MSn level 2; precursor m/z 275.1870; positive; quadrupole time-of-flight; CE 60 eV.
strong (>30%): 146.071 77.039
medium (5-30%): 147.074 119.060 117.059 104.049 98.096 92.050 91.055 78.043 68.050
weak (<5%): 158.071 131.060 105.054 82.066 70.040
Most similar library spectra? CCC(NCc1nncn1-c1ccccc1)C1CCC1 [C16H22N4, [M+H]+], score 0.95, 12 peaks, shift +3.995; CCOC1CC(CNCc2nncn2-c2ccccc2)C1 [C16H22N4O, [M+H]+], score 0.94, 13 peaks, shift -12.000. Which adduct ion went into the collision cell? [M+H]+. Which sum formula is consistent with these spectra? C15H22N4O. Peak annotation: 146.071 C8H8N3+; 98.096 C6H12N+; 77.039 C6H5+. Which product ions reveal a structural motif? 77.039 = phenyl. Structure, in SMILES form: CCC(C)(CNCc1nncn1-c1ccccc1)OC.
